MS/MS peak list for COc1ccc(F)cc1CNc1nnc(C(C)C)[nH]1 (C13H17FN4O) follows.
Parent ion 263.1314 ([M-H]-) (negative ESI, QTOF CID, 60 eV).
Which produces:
abundant (>30%): m/z 121.0525 / 124.0753
less abundant (5-30%): m/z 95.0295 / 109.0513 / 119.0360 / 135.0681 / 137.0838 / 160.0309
